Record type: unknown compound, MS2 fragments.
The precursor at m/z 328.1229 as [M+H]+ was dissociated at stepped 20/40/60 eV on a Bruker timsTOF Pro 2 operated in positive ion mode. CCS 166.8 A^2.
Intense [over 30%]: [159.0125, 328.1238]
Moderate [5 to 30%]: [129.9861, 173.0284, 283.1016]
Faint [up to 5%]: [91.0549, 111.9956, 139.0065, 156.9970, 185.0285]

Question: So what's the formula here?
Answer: C15H19ClFN3O2
Question: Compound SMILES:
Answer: NC(=O)C1CCC(C2CCN(c3ncc(Cl)cc3F)CC2)O1
